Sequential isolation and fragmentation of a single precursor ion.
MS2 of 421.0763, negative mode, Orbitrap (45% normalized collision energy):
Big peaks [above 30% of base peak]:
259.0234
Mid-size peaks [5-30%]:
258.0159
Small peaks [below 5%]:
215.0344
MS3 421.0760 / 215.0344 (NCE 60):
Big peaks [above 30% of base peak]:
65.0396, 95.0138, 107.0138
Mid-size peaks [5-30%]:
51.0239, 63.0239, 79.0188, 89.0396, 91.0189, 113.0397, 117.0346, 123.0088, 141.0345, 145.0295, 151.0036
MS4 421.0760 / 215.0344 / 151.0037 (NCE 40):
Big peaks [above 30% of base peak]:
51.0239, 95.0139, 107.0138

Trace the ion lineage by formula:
C19H17O11-, minus C7H10O7 gives C12H7O4-
1. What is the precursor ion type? [M-H]-
2. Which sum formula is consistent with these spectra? C19H18O11
3. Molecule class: Organoheterocyclic compounds > Benzopyrans > 1-benzopyrans
4. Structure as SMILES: c12c(O)cc(OC3OC(CO)C(O)C(O)C3O)cc1oc1c(O)ccc(O)c1c2=O
